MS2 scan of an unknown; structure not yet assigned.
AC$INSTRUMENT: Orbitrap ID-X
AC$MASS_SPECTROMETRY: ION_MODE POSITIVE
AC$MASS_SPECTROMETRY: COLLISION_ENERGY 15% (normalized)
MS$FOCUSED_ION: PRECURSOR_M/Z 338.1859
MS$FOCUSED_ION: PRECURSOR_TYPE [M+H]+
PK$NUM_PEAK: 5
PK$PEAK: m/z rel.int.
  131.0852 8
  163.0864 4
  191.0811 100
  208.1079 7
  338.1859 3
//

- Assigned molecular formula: C20H23N3O2
- What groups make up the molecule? amide, benzene ring
- Identify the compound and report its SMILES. CC(C(=O)NC1CCCc2ccccc21)n1nc2c(cc1=O)CCC2
